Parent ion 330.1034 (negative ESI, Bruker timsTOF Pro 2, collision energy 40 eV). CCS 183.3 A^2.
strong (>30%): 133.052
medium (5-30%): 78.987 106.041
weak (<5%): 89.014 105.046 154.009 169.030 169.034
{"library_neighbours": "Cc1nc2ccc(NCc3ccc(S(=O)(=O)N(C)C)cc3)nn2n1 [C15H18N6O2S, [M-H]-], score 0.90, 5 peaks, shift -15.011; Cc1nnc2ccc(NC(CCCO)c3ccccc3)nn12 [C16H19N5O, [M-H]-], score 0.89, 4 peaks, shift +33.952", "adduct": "[M-H]-", "neutral_mass": "331.1103", "formula": "C15H17N5O2S", "fragments": "169.034 C8H9O2S-; 133.052 C6H5N4-; 78.987 CH3O2S-", "rdbe": "10", "name": "N-[(4-methanesulfonyl-3-methylphenyl)methyl]-3-methyl-[1,2,4]triazolo[4,3-b]pyridazin-6-amine", "smiles": "Cc1cc(CNc2ccc3nnc(C)n3n2)ccc1S(C)(=O)=O"}
